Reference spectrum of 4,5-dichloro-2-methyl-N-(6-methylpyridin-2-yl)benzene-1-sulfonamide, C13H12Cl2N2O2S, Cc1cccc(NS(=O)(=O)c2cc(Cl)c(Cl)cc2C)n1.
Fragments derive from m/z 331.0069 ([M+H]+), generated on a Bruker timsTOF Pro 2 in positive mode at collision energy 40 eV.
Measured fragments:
80.0496	18	C5H6N+
81.0574	26
108.0685	100	C6H8N2+
158.9766	6	C7H5Cl2+
